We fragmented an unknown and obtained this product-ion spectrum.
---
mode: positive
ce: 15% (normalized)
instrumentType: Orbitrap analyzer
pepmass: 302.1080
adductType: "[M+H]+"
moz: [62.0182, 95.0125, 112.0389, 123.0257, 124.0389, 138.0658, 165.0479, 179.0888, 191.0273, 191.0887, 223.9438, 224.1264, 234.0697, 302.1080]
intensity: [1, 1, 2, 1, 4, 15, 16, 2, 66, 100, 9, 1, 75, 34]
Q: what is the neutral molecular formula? C14H15N5OS. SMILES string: Cc1nc(-n2cccc2)sc1C(=O)NCCn1cccn1.
